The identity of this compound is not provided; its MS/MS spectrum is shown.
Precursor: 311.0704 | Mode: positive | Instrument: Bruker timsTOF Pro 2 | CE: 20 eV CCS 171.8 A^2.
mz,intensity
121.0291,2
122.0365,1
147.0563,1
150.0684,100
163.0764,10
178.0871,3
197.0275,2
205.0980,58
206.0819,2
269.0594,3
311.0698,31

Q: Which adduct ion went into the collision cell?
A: [M+H]+
Q: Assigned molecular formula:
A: C13H14N2O5S
Q: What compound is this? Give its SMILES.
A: O=S(=O)(Cc1noc(C)n1)c1ccc2c(c1)OCCCO2
Q: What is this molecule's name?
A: 3-[(3,4-dihydro-2H-1,5-benzodioxepine-7-sulfonyl)methyl]-5-methyl-1,2,4-oxadiazole
